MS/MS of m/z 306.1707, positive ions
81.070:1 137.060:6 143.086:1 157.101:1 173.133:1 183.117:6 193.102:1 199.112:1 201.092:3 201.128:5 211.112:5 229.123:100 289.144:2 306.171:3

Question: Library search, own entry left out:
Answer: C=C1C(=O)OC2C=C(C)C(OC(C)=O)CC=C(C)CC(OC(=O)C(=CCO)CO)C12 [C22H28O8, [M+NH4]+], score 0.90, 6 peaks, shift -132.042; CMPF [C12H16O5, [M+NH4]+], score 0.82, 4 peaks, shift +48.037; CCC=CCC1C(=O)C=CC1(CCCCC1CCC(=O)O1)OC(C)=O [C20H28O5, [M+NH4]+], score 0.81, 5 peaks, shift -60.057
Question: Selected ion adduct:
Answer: [M+NH4]+
Question: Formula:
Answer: C17H20O4
Question: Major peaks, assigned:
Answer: 229.123 C15H17O2+; 211.112 C15H15O+; 201.128 C14H17O+; 183.117 C14H15+; 137.060 C8H9O2+
Question: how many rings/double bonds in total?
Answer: 8
Question: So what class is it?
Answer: Lipids and lipid-like molecules > Prenol lipids > Terpene lactones
Question: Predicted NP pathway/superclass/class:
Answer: Terpenoids > Sesquiterpenoids
Question: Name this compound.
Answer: Zaluzanin D
Question: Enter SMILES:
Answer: C=C1C(=O)OC2C1CCC(=C)C1CC(OC(C)=O)C(=C)C12
Question: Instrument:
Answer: Orbitrap ID-X
Question: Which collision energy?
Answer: NCE 15%
